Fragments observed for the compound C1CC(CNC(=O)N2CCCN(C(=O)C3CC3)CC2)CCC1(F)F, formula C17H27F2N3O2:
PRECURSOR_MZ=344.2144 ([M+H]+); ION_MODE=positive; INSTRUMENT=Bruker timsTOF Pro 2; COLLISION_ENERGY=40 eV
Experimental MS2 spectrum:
• 69.034 151 [C4H5O+]
• 84.082 58 [C5H10N+]
• 98.061 57 [C5H8NO+]
• 99.092 32 [C5H11N2+]
• 101.108 999 [C5H13N2+]
• 126.092 609 [C7H12NO+]
• 127.087 872 [C6H11N2O+]
• 152.107 24 [C9H14NO+]
• 169.134 452 [C9H17N2O+]
• 195.114 140 [C10H15N2O2+]
